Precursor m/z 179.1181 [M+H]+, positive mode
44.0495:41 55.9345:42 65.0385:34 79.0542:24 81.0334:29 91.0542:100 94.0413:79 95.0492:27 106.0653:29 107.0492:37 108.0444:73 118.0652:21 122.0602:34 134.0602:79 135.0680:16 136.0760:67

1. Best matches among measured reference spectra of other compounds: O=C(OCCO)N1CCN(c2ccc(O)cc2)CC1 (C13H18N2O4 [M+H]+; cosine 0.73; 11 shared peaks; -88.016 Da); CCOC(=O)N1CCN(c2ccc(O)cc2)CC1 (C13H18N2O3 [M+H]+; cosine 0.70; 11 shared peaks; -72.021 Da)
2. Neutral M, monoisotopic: 178.1106
3. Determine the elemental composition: C10H14N2O
4. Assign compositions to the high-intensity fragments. 136.0760 C8H10NO+; 134.0602 C8H8NO+; 108.0444 C6H6NO+; 94.0413 C6H6O+; 44.0495 C2H6N+
5. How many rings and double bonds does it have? 5
6. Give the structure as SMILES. Oc1ccc(N2CCNCC2)cc1
7. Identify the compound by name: 1-(4-Hydroxyphenyl)piperazine
8. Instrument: Orbitrap ID-X
9. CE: 60% (normalized)
